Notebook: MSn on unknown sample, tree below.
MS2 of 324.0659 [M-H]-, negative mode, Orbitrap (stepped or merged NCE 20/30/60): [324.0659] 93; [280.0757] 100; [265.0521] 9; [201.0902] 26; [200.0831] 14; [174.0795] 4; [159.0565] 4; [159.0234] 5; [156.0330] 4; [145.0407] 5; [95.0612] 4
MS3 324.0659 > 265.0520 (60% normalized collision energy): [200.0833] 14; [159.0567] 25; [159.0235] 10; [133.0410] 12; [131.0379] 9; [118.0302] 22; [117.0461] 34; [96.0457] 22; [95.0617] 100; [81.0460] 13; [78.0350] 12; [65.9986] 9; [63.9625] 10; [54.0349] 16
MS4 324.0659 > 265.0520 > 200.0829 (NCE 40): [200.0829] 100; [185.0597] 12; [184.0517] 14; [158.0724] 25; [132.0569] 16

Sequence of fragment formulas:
C13H14N3O5S- -(C2H3O2)-> C11H11N3O3S-
Formula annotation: C13H15N3O5S. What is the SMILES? COc1ccc(C(=O)O)c(NS(=O)(=O)c2cn(C)nc2C)c1.
